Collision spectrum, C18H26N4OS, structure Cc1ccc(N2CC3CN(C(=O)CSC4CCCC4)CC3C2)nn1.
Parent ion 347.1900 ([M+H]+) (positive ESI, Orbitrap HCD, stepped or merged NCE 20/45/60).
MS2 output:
'347.1895' '1.00'
'205.1448' '0.54'
'279.1277' '0.42'
'95.0603' '0.08'
'67.0541' '0.05'
'203.1292' '0.04'
'160.0869' '0.04'
'138.1025' '0.04'
'69.0698' '0.03'
'162.1026' '0.03'
'44.0495' '0.03'
'122.0712' '0.03'
